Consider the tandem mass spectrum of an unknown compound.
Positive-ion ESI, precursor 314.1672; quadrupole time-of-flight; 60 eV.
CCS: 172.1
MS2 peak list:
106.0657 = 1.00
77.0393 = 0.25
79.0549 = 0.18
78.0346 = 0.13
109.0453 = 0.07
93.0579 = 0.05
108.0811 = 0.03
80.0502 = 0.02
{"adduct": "[M+H]+", "neutral_mass": "313.1590", "precursor_ion": "C18H21FN3O+", "formula": "C18H20FN3O", "groups": "lactam, secondary amine, benzene ring, pyridine, aryl fluoride", "smiles": "Cc1ncccc1CNC1CCN(Cc2ccc(F)cc2)C1=O"}
